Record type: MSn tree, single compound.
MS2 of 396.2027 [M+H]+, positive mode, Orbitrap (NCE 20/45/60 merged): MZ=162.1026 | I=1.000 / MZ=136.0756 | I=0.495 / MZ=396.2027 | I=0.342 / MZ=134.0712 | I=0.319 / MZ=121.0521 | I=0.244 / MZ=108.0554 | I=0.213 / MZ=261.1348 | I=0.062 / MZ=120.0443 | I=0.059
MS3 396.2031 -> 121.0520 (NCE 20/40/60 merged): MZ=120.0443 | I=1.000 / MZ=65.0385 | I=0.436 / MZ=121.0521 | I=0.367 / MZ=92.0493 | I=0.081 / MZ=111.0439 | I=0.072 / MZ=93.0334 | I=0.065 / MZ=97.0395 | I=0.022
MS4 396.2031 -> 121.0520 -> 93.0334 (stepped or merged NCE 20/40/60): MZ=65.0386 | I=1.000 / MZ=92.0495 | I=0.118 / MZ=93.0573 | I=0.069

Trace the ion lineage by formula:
C21H26N5O3+ -(C14H19N4O2)-> C7H7NO+ -(CH2N)-> C6H5O+
1. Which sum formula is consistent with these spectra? C21H25N5O3
2. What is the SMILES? COc1ccccc1N1CC(C(=O)NC2CCCN(c3ncccn3)C2)CC1=O
